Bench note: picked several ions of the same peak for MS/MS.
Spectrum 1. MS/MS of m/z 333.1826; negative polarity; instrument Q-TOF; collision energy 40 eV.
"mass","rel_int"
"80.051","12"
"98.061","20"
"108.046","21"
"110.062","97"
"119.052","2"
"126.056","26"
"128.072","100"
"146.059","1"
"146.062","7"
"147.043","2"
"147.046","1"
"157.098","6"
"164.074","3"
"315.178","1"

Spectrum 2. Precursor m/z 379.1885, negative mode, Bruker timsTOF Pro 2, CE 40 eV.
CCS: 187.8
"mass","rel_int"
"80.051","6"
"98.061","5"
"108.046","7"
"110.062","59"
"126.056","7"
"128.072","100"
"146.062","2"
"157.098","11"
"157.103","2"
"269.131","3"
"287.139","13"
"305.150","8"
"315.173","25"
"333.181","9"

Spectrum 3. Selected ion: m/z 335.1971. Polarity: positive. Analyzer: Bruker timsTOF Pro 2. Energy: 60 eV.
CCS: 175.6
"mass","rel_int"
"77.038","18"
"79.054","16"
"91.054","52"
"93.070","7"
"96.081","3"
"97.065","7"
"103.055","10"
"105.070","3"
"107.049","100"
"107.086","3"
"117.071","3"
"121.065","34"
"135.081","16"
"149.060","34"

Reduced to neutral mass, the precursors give 334.1899 from 333.1826 as [M-H]-; 334.1903 from 379.1885 as [M+HCOO]-; 334.1898 from 335.1971 as [M+H]+.
FORMULA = C18H26N2O4
FRAGMENTS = from the [M-H]- precursor, 128.072 C6H10NO2-; 126.056 C6H8NO2-; 110.062 C6H8NO-; 108.046 C6H6NO-; 98.061 C5H8NO-
SMILES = c1(OCC)ccccc1CCC(=O)NCC1(C(N)=O)CCOCC1
NAME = 4-{[3-(2-ethoxyphenyl)propanamido]methyl}oxane-4-carboxamide
